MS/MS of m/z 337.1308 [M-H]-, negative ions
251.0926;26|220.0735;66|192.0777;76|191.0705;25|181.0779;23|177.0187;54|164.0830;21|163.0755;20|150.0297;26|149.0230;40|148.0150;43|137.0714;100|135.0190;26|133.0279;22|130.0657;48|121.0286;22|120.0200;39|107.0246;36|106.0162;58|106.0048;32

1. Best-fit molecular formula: C18H18N4O3
2. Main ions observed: 148.0150 C6H2N3O2-; 137.0714 C7H9N2O-; 130.0657 C9H8N-; 120.0200 C5H2N3O-; 106.0162 C5H2N2O-
3. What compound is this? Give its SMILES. CCCn1nc(C(=O)Nc2cc(-c3ccc(C)cc3)no2)ccc1=O
4. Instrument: Bruker timsTOF Pro 2
5. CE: 40 eV
6. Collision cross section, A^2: 204.8
